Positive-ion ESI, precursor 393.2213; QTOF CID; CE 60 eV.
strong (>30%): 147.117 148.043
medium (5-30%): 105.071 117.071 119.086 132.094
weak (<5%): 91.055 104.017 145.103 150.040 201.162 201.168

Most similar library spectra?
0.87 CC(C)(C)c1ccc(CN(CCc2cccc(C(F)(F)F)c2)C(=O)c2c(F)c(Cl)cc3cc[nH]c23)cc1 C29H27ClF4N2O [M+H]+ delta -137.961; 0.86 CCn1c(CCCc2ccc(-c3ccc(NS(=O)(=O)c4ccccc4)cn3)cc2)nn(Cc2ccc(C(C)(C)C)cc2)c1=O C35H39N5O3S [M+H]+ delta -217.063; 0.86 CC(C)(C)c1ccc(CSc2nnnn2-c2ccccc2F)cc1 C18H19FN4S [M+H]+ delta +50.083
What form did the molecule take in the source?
[M+H]+
Monoisotopic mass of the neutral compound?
392.2134
Which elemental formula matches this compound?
C21H32N2O3S
For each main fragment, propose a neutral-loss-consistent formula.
148.043 C5H10NO2S+; 147.117 C11H15+; 132.094 C10H12+; 119.086 C9H11+; 117.071 C9H9+
What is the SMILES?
CC(C)(C)c1ccc(C2(NC(=O)CN3CCS(=O)(=O)CC3)CCCC2)cc1
